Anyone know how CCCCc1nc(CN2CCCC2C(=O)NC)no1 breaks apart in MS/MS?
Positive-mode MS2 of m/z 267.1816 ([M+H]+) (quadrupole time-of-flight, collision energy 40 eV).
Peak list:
strong (>30%): 70.065 [C4H8N+] 82.065 [C5H8N+]
medium (5-30%): 141.103 [C7H13N2O+] 208.145 [C11H18N3O+]
weak (<5%): 68.050 [C4H6N+] 124.087 [C6H10N3+] 125.071 [C6H9N2O+]
Collision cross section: 165.6
